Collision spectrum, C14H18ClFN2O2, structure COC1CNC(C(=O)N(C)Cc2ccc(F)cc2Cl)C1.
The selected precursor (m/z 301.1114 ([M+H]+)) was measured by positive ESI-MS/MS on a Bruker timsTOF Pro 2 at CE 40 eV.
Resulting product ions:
strong [>30%]: 68.0501 / 100.0760 / 143.0061
weak [<5%]: 174.0488
